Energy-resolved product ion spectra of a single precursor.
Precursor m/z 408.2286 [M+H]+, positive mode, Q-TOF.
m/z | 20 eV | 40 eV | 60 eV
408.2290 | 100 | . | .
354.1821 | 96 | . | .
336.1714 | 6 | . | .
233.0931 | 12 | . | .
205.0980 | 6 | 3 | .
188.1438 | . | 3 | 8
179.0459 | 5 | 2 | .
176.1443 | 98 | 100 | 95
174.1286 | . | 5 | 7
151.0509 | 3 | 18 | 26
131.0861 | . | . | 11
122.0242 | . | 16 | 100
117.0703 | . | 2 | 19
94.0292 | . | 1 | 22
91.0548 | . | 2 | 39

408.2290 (C24H30N3O3+) rules the low-energy spectrum, and 122.0242 (C6H4NO2+) rules the high-energy one.
Formula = C24H29N3O3
Smiles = O=C(NCC(=O)N1CCC(Cc2ccccc2)CC1)c1ccnc(OC2CCC2)c1
